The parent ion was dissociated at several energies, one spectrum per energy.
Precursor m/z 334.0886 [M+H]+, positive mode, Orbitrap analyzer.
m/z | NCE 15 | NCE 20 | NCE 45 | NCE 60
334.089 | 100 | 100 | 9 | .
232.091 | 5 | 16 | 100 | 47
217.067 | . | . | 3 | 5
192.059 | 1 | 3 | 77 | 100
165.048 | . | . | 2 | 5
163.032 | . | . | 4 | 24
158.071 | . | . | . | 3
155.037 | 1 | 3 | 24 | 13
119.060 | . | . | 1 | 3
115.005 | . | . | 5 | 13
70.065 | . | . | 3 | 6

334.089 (C15H17ClN5S+) rules the low-energy spectrum, and 192.059 (C9H10N3S+) rules the high-energy one.
Identify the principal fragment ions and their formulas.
232.091 C12H14N3S+; 192.059 C9H10N3S+; 163.032 C8H7N2S+; 155.037 C7H8ClN2+; 115.005 C4H4ClN2+
What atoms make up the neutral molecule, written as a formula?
C15H16ClN5S
Report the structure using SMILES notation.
Cc1sc2ncnc(N3CC(Cn4cc(Cl)cn4)C3)c2c1C
